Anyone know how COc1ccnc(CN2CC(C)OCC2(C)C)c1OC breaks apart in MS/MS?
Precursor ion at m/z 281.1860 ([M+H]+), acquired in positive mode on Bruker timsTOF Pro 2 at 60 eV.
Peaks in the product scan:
+++ > 30 %	92.0504 [C6H6N+]
++ 5–30 %	107.0374 [C6H5NO+], 136.0395 [C7H6NO2+], 138.0554 [C7H8NO2+], 140.0709 [C7H10NO2+]
+ ≤ 5 %	79.0423 [C5H5N+], 96.0447 [C5H6NO+], 122.0604 [C7H8NO+], 124.0401 [C6H6NO2+], 125.0474 [C6H7NO2+], 137.0478 [C7H7NO2+], 150.0557 [C8H8NO2+], 152.0713 [C8H10NO2+], 153.0672 [C7H9N2O2+], 179.0823 [C9H11N2O2+]
CCS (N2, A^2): 166.0
